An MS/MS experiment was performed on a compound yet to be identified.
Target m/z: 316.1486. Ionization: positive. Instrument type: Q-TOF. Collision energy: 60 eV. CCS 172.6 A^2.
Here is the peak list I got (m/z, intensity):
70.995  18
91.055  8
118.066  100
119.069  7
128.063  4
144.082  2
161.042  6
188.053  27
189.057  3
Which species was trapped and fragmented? [M+H]+. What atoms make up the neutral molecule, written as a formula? C17H21N3OS. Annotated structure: C1CCN(Cc2csc(-c3ccc(C)cc3)n2)C(C)C(=O)N1.
